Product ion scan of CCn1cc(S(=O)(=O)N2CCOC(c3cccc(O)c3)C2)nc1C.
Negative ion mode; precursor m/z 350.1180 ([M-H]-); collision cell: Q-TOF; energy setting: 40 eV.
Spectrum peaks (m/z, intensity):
medium (5–30 %): [96.033, 121.029 [C7H5O2-], 178.087 [C10H12NO2-]]
strong (> 30 %): [135.045 [C8H7O2-], 144.001 [C4H4N2O2S-], 173.039, 186.035, 322.087 [C14H16N3O4S-]]
